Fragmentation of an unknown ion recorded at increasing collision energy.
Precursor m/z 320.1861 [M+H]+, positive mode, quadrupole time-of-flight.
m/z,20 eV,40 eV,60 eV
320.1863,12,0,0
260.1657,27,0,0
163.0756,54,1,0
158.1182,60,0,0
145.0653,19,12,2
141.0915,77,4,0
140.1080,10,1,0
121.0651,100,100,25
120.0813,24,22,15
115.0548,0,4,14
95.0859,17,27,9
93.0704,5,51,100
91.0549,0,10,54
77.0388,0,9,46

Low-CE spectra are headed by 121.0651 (C8H9O+); high-CE spectra are headed by 93.0704 (C7H9+).
formula: C18H25NO4
smiles: Cc1ccccc1C(CC(=O)O)NC(=O)CCC1CCOCC1
